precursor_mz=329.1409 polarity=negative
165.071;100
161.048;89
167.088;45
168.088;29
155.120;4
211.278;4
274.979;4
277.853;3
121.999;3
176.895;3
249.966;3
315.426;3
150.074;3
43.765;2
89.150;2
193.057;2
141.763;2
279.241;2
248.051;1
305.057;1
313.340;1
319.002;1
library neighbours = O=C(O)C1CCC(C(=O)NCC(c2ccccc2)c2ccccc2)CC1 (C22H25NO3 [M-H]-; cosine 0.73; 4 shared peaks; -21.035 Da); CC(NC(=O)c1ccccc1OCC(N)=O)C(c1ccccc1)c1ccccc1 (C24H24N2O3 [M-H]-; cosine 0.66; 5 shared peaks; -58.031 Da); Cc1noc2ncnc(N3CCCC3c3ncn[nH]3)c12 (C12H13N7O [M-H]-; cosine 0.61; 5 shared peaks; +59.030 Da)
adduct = [M-H]-
formula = C20H18N4O
fragments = 167.088 C13H11-, 165.071 C13H9-, 161.048 C7H5N4O-
smiles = Cc1noc2ncnc(NCC(c3ccccc3)c3ccccc3)c12
instrument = Bruker timsTOF Pro 2
collision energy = 60 eV
ccs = 201.6
